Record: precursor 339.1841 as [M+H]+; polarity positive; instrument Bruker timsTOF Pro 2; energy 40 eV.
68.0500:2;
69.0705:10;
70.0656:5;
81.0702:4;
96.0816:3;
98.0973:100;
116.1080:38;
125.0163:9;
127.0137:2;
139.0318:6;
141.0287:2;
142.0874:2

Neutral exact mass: 338.1761. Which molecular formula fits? C18H27ClN2O2. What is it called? N-[3-(3-chlorophenyl)-2,2-dimethylpropyl]-3-(1-hydroxyethyl)pyrrolidine-1-carboxamide. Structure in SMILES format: CC(O)C1CCN(C(=O)NCC(C)(C)Cc2cccc(Cl)c2)C1.
